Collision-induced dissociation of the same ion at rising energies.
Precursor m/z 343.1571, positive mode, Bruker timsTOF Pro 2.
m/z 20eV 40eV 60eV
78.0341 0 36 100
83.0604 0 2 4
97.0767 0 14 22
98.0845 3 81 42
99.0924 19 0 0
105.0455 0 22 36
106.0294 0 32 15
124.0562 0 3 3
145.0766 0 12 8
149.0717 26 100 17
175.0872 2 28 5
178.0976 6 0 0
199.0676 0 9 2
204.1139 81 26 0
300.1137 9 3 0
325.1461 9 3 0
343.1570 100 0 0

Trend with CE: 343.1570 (C18H20FN4O2+) dominant early, 78.0341 (C5H4N+) dominant late.
{"adduct": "[M+H]+", "formula": "C18H19FN4O2", "smiles": "O=C(CN1CCN(C(=O)c2ccccn2)CC1)Nc1ccc(F)cc1", "name": "N-(4-fluorophenyl)-2-[4-(pyridine-2-carbonyl)piperazin-1-yl]acetamide"}
